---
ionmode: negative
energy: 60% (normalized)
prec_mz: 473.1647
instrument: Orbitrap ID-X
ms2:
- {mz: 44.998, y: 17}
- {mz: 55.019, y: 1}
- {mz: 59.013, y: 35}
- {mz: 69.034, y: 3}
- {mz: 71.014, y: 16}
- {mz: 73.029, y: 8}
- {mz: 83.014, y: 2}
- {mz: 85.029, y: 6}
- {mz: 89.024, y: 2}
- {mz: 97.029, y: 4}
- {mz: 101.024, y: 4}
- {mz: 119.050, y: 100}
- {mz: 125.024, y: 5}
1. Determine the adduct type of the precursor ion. [M+HCOO]-
2. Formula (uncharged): C20H28O10
3. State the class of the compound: Carbohydrates and carbohydrate conjugates
4. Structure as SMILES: C=Cc1ccc(OC2OC(COC3OC(C)C(O)C(O)C3O)C(O)C(O)C2O)cc1
